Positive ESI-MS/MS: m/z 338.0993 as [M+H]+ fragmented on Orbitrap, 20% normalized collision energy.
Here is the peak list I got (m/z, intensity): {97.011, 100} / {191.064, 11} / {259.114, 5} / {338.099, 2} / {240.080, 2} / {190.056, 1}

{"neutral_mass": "337.0919", "precursor_ion": "C15H20N3O2S2+", "formula": "C15H19N3O2S2", "rdbe": "8", "smiles": "CS(=O)(=O)c1ccc(N2CCN(Cc3cccs3)CC2)nc1"}
